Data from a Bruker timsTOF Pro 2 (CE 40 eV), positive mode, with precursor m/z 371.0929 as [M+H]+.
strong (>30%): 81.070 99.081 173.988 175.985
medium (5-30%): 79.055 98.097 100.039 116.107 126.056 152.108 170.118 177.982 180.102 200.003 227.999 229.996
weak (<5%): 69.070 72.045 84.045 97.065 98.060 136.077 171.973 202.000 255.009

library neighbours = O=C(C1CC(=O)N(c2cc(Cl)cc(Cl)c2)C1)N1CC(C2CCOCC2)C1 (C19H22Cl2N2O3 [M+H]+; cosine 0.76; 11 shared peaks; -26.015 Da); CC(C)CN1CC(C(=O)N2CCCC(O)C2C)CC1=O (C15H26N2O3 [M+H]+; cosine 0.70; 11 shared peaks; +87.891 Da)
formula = C17H20Cl2N2O3
name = 1-(3,5-dichlorophenyl)-5-oxo-N-[1-(oxolan-2-yl)ethyl]pyrrolidine-3-carboxamide
smiles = C1(C(C)NC(=O)C2CC(=O)N(c3cc(Cl)cc(Cl)c3)C2)CCCO1
